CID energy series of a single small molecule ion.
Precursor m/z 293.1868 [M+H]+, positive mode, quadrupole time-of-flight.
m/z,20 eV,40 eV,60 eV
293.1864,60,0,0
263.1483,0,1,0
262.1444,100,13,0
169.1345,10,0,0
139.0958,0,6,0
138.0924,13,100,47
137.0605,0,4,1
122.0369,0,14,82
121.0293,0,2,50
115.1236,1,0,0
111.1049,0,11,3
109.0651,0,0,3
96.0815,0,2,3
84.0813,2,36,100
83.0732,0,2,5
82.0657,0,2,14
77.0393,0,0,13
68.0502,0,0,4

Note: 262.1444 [C15H20NO3+] is the top peak at low CE, replaced by 84.0813 [C5H10N+] once the energy is high.
Question: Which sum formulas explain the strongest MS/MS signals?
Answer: 262.1444 C15H20NO3+; 169.1345 C9H17N2O+; 138.0924 C8H12NO+; 122.0369 C7H6O2+; 121.0293 C7H5O2+; 111.1049 C7H13N+; 84.0813 C5H10N+; 82.0657 C5H8N+
Question: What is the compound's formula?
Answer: C16H24N2O3
Question: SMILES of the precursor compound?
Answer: CNCC1CCCN1C(=O)CCOc1ccccc1OC
